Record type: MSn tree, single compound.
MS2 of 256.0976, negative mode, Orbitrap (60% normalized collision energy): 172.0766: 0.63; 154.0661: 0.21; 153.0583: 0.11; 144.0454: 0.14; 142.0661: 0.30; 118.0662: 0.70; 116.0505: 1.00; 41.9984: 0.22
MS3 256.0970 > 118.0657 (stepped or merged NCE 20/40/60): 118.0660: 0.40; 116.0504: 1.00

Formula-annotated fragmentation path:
C15H14NO3- -(C7H6O3)-> C8H8N-
Ion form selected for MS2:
[M-H]-
What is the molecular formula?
C15H15NO3
Structural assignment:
O=C(O)C1CN(C(=O)C2CC23CC3)c2ccccc21
